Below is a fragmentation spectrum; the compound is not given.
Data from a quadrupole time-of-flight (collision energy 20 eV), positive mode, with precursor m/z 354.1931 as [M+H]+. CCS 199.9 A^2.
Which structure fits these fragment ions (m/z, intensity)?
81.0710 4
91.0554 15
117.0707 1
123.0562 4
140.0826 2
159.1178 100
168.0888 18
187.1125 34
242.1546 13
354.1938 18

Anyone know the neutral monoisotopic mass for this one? 353.1852
Proposed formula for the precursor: C19H24N5O2+
Major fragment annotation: 242.1546 C16H20NO+; 187.1125 C13H15O+; 168.0888 C6H10N5O+; 159.1178 C12H15+; 91.0554 C7H7+
Q: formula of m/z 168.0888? C6H10N5O+
Which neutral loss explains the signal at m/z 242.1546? C3H4N4O
Structurally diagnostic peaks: 91.0554 = benzyl/tropylium
Which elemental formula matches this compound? C19H23N5O2
Degrees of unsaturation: 11
Anyone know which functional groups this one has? amide, benzene ring
Structure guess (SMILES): NC(=O)c1cn(C2CN(C(=O)C3CCC(c4ccccc4)CC3)C2)nn1
